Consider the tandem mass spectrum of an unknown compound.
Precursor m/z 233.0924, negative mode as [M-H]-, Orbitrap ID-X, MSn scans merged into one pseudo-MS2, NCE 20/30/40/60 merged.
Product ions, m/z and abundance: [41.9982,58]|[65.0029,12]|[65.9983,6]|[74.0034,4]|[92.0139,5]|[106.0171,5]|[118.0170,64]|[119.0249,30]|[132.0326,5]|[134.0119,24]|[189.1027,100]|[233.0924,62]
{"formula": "C12H14N2O3", "smiles": "CC(C)(C)Cc1noc2ncc(C(=O)O)cc12", "name": "3-(2,2-dimethylpropyl)-[1,2]oxazolo[5,4-b]pyridine-5-carboxylic acid"}
